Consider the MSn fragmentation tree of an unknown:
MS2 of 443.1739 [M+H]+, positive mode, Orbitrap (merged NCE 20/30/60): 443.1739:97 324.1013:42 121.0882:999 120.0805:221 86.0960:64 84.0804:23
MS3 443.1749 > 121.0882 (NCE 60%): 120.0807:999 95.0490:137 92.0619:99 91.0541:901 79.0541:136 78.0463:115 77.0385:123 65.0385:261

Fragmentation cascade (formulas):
C22H27N4O4S+ -(C14H16N3O4S)-> C8H11N+
{"formula": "C22H26N4O4S", "name": "N,2-DIMETHYL-N-(4-METHYLPHENYL)-5-[4-(PIPERIDINE-1-CARBONYL)-1H-PYRAZOL-5-YL]FURAN-3-SULFONAMIDE", "smiles": "Cc1ccc(N(C)S(=O)(=O)c2cc(-c3[nH]ncc3C(=O)N3CCCCC3)oc2C)cc1"}
